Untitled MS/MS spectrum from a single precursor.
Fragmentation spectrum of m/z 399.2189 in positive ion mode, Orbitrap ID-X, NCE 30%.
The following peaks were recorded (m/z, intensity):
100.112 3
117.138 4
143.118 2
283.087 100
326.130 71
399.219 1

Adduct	[M+H]+
Formula	C22H27FN4O2
Name	Sunitinib
Smiles	CCN(CC)CCNC(=O)c1c(C)[nH]c(C=C2C(=O)Nc3ccc(F)cc32)c1C
